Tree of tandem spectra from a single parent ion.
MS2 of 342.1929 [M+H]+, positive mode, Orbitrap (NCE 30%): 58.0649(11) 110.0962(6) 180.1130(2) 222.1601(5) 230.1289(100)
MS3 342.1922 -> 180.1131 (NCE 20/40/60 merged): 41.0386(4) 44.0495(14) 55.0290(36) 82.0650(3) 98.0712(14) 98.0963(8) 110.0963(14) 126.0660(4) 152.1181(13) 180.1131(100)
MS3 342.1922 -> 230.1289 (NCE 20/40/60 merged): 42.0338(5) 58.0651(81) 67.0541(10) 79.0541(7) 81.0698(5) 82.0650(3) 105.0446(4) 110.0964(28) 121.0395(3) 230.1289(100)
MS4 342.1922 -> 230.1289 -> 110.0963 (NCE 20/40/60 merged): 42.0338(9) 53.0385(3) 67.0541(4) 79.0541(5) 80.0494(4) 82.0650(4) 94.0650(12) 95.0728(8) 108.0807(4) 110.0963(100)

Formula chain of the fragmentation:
C18H24N5O2+ -(C9H10N2O)-> C9H14N3O+
C18H24N5O2+ -(C5H8N2O)-> C13H16N3O+ -(C6H4N2O)-> C7H12N+
What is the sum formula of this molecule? C18H23N5O2
What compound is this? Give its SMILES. CC(C)c1noc(CN2CCCC(COc3cc(C#N)ccn3)C2)n1
